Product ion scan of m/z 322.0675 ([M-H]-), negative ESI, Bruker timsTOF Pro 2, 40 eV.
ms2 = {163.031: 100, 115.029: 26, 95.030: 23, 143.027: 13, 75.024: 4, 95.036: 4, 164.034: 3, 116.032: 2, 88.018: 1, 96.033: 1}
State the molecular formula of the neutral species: C14H14FN3O3S. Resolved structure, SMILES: C1CC(O)(C(=O)NCc2noc(-c3ccccc3F)n2)CS1.
